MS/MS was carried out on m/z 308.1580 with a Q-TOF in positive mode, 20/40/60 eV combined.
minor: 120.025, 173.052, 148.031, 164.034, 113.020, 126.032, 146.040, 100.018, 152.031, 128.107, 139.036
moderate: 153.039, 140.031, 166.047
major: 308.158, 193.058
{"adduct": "[M+H]+", "formula": "C16H19F2N3O", "groups": "alcohol, tertiary amine, benzene ring, piperidine, pyrazole, aryl fluoride", "name": "(1-{[1-(2,6-difluorophenyl)-1H-pyrazol-3-yl]methyl}piperidin-3-yl)methanol", "smiles": "OCC1CCCN(Cc2ccn(-c3c(F)cccc3F)n2)C1"}
